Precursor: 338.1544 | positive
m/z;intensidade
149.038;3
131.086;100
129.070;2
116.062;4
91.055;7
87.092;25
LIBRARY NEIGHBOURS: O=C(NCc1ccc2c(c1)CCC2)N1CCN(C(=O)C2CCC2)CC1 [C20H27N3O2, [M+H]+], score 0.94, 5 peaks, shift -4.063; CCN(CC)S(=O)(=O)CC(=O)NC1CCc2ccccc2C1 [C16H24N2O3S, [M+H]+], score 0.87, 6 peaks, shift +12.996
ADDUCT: [M+H]+
FORMULA: C16H23N3O3S
SMILES: CNS(=O)(=O)N1CCN(C(=O)Cc2ccc3c(c2)CCC3)CC1
INSTRUMENT: Bruker timsTOF Pro 2
COLLISION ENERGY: 40 eV
CCS: 181.1
